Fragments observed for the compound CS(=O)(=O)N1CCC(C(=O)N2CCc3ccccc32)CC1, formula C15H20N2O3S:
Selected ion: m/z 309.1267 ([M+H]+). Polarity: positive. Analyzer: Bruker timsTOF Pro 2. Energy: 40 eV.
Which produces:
Major (over 30%):
84.081 [C5H10N+], 108.012 [C2H6NO2S+], 120.081 [C8H10N+], 162.059 [C6H12NO2S+]
Moderate (5 to 30%):
82.065 [C5H8N+], 112.076 [C6H10NO+], 119.073 [C8H9N+], 174.092 [C11H12NO+]
